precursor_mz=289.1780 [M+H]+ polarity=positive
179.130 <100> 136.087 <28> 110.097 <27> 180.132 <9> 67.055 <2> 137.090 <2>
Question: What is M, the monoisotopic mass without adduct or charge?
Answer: 288.1699
Question: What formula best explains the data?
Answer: C14H20N6O
Question: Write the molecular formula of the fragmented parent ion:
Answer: C14H21N6O+
Question: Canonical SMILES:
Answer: c1ncn(CC2CCCN(Cc3nc(C4CC4)no3)C2)n1
Question: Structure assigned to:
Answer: 1-[(3-cyclopropyl-1,2,4-oxadiazol-5-yl)methyl]-3-[(1H-1,2,4-triazol-1-yl)methyl]piperidine
Question: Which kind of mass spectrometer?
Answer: Bruker timsTOF Pro 2
Question: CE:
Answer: 40 eV
Question: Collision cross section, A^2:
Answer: 168.4
